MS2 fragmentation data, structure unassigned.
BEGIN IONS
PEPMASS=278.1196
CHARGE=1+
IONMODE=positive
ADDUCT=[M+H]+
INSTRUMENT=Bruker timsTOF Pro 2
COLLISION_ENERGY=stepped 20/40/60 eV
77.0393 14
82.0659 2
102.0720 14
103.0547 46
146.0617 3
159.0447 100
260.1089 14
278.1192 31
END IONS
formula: C15H16FNO3
smiles: N1(C(=O)c2cc3cc(C)ccc3o2)CC(F)CC1CO
